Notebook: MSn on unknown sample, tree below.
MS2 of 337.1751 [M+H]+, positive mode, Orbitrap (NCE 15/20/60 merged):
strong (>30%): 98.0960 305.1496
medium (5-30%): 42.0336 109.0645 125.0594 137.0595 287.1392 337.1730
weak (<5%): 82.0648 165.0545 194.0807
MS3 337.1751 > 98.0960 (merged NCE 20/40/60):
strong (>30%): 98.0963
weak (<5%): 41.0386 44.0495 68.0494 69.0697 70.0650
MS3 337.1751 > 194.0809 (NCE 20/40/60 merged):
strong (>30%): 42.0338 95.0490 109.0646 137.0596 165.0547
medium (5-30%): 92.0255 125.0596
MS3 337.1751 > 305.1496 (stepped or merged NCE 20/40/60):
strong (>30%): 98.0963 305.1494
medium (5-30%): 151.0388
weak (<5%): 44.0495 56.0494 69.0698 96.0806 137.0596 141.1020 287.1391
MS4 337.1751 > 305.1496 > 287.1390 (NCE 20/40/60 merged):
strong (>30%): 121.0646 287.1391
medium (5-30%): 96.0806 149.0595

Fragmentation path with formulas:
C17H25N2O5+ -(C11H13NO5)-> C6H12N+
C17H25N2O5+ -(C7H13NO2)-> C10H12NO3+
C17H25N2O5+ -(CH4O)-> C16H21N2O4+ -(H2O)-> C16H19N2O3+
{"formula": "C17H24N2O5", "smiles": "C1CC(CNC(=O)COc2cccc(OC)c2)CCN1C(=O)OC"}
